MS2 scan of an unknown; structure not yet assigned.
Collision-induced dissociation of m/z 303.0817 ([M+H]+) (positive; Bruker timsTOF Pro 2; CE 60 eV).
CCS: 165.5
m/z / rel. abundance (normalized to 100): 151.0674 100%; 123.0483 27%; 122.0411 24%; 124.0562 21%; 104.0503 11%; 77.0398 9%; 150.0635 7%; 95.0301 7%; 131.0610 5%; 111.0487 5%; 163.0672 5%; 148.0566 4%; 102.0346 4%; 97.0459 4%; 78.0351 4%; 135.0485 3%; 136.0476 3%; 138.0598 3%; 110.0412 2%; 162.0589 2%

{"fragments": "151.0674 C8H8FN2+, 124.0562 C7H7FN+, 122.0411 C7H5FN+", "formula": "C12H15FN2O4S", "smiles": "COC(=O)CNc1cc(N2CCCS2(=O)=O)ccc1F"}
